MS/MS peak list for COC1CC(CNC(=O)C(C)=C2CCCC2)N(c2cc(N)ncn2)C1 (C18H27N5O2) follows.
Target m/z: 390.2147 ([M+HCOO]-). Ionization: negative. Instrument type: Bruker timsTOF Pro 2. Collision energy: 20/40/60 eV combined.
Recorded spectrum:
# peak_mz  INTENSITY
65.0152  4
93.0479  3
138.0933  7
159.0680  3
173.0850  27
312.1822  64
344.2095  100
